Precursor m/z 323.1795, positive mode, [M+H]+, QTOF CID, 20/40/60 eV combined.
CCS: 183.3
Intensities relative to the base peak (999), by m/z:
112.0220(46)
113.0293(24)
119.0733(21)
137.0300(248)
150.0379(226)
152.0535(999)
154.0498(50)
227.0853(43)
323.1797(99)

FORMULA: C17H26N2O2S
SMILES: Cc1csc(C(NC(=O)COC2CCCC(C)C2)C2CC2)n1
